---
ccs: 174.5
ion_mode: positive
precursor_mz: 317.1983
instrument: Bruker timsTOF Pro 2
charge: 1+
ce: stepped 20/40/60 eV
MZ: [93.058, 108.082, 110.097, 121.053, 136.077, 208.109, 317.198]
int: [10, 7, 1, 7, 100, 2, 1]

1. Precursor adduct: [M+H]+
2. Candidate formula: C17H24N4O2
3. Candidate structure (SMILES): CCc1c(C(=O)NC2CCC(Cc3nnc(C)o3)C2)ccn1C
